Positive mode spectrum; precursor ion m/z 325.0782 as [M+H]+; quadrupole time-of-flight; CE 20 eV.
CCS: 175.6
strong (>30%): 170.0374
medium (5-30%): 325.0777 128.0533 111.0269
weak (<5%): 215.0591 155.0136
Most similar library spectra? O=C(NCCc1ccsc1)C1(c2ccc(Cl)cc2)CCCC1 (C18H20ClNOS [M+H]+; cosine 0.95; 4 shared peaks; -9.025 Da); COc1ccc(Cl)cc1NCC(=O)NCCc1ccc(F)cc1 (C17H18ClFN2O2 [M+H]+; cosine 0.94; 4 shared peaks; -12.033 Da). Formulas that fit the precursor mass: C12H18ClFN2O3S (-0.4 ppm), C15H17ClN2O2S (+3.1 ppm), C12H21Cl2F3S (+5.0 ppm), C11H15F3N4S2 (+5.9 ppm); 95 CHNOPSFCl formulas within 10 ppm. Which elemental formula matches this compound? C15H17ClN2O2S. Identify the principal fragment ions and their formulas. 215.0591 C9H12ClN2O2+, 170.0374 C8H9ClNO+, 128.0533 C6H10NS+, 111.0269 C6H7S+. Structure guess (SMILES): COc1ccc(Cl)cc1NCC(=O)NCCc1cccs1.
